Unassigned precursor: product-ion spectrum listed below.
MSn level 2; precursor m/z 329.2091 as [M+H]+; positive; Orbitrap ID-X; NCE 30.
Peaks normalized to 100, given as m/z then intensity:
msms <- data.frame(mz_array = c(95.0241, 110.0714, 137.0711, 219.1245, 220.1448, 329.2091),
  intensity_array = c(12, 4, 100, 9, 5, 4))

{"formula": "C17H24N6O", "smiles": "CC(C)n1cc(C(=O)N2CCC(N(C)c3cccnn3)CC2)cn1"}
